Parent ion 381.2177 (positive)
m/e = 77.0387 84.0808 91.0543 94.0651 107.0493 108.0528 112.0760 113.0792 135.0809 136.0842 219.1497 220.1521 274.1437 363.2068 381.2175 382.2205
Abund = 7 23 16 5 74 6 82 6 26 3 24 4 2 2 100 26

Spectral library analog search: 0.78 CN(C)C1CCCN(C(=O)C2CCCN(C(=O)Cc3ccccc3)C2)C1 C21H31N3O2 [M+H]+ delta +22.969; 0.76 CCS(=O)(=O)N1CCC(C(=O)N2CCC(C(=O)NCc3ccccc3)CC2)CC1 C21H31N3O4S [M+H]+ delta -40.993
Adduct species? [M+H]+
Identify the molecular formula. C23H28N2O3
Fragmentation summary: 219.1497 C13H19N2O+; 135.0809 C9H11O+; 112.0760 C6H10NO+; 107.0493 C7H7O+; 84.0808 C5H10N+
Any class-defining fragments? 107.0493 = hydroxybenzyl; 91.0543 = benzyl/tropylium; 84.0808 = tetrahydropyridinium (piperidine type); 77.0387 = phenyl
Structure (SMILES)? CCOc1ccc(CC(=O)N2CCC(C(=O)NCc3ccccc3)CC2)cc1
Which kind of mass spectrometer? Bruker timsTOF Pro 2
Collision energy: 20/40/60 eV combined
CCS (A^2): 198.2
